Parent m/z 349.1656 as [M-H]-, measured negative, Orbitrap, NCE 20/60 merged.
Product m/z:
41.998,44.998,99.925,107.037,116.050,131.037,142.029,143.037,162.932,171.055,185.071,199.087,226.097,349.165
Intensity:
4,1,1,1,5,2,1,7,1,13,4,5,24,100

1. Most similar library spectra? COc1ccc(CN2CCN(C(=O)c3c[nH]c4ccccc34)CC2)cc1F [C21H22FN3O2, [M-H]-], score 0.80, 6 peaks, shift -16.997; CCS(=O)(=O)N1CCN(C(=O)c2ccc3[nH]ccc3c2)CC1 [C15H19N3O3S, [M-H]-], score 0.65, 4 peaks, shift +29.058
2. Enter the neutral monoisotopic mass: 350.1743
3. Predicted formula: C20H22N4O2
4. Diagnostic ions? 41.998 = cyanate
5. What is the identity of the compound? 3-{4-[(6-METHOXYPYRIDIN-3-YL)METHYL]PIPERAZINE-1-CARBONYL}-1H-INDOLE
6. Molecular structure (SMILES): COc1ccc(CN2CCN(C(=O)c3c[nH]c4ccccc34)CC2)cn1
